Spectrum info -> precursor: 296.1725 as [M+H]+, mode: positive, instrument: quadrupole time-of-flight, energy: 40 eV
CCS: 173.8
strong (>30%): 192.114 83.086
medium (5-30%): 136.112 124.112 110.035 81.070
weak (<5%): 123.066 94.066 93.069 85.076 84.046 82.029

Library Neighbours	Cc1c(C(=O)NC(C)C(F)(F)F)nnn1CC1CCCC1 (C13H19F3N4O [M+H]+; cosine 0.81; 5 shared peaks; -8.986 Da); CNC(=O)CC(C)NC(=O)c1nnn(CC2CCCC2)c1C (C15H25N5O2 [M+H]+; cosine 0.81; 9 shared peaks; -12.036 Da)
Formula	C13H21N5O3
Precursor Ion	C13H22N5O3+
Smiles	Cc1c(C(=O)NCC(O)C(N)=O)nnn1CC1CCCC1
Name	3-{[1-(cyclopentylmethyl)-5-methyl-1H-1,2,3-triazol-4-yl]formamido}-2-hydroxypropanamide
